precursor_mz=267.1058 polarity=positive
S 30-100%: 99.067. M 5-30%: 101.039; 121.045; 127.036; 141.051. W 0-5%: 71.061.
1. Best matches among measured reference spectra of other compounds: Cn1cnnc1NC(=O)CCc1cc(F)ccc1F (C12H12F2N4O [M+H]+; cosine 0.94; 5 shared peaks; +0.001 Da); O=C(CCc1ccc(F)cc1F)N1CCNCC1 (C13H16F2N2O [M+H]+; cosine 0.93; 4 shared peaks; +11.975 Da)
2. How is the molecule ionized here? [M+H]+
3. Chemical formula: C12H12F2N4O
4. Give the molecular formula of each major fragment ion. 141.051 C8H7F2+, 127.036 C7H5F2+, 121.045 C8H6F+, 101.039 C8H5+, 99.067 C3H7N4+
5. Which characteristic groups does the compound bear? amide; benzene ring; aryl fluoride
6. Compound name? 3-(2,4-difluorophenyl)-N-(4-methyl-4H-1,2,4-triazol-3-yl)propanamide
7. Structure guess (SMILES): c1(CCC(=O)Nc2nncn2C)ccc(F)cc1F
8. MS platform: Bruker timsTOF Pro 2
9. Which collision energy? 40 eV
10. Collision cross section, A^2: 153.1
